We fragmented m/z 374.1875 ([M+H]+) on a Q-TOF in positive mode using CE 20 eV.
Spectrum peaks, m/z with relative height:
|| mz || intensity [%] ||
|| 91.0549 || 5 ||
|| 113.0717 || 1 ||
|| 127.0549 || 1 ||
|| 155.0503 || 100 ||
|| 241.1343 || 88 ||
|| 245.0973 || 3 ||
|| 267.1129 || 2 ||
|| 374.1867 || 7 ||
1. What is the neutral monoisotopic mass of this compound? 373.1790
2. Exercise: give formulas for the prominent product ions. 241.1343 C15H17N2O+; 155.0503 C11H7O+; 91.0549 C7H7+
3. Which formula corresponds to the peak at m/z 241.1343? C15H17N2O+
4. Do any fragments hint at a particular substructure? 91.0549 = benzyl/tropylium
5. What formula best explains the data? C23H23N3O2
6. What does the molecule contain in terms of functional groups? amide; urea; benzene ring; piperazine
7. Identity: N-benzyl-4-(naphthalene-2-carbonyl)piperazine-1-carboxamide
8. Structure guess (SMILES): O=C(NCc1ccccc1)N1CCN(C(=O)c2ccc3ccccc3c2)CC1
